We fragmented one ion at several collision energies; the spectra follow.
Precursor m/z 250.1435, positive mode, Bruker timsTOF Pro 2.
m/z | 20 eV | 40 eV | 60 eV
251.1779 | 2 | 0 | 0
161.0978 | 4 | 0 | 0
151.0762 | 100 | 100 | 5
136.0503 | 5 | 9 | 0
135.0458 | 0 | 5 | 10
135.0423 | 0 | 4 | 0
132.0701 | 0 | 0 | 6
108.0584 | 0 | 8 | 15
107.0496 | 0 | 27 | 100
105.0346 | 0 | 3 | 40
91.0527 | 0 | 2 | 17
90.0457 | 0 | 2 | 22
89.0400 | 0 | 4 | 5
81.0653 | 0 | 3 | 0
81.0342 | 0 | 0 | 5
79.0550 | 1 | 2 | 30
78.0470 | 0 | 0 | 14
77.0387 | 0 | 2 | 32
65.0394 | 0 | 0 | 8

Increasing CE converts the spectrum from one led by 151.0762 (C9H11O2+) to one led by 107.0496 (C7H7O+).
{"adduct": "[M+H]+", "formula": "C14H19NO3", "smiles": "COc1ccc(CNC(=O)C2CCC2)cc1OC", "name": "N-[(3,4-dimethoxyphenyl)methyl]cyclobutanecarboxamide"}
